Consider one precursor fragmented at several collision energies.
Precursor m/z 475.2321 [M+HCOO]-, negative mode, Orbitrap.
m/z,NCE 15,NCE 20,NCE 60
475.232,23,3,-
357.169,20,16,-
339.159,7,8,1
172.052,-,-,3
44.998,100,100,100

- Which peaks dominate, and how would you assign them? 357.169 C21H25O5-; 44.998 CHO2-
- Give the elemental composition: C25H34O6
- To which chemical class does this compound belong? Lipids and lipid-like molecules > Steroids and steroid derivatives > Hydroxysteroids
- Putative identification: budesonide
- SMILES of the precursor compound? C12C(O)CC3(C)C(CC4OC(CCC)OC43C(=O)CO)C1CCC1=CC(=O)C=CC12C
